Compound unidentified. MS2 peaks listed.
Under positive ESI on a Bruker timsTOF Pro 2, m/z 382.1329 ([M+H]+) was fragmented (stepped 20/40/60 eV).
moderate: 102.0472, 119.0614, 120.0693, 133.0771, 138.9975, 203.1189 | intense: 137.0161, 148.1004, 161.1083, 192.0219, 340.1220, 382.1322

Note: [M+H]+ assumed; M = 382.1329 - 1.0073 = 381.1256 Da.
Taking C21H20ClN3O2 from the 118 candidates at 10 ppm (+3.2 ppm error, RDBE 13).
Candidate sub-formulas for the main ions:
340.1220 C19H19ClN3O+, loss of ketene (C2H2O)
192.0219 C10H7ClNO+, loss of C11H14N2O
148.1004 C9H12N2+, loss of C12H9ClNO2
102.0472 C8H6+, loss of C13H15ClN3O2
Fragment-to-structure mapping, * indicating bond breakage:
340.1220 *N1CCCN(Cc2ncc(-c3ccccc3Cl)o2)c2ccccc21
192.0219 *Cc1ncc(-c2ccccc2Cl)o1
148.1004 *N1CCCN(*)c2ccccc21
Record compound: 1-(5-{[5-(2-chlorophenyl)-1,3-oxazol-2-yl]methyl}-2,3,4,5-tetrahydro-1H-1,5-benzodiazepin-1-yl)ethan-1-one [C21H20ClN3O2] CC(=O)N1CCCN(Cc2ncc(-c3ccccc3Cl)o2)c2ccccc21
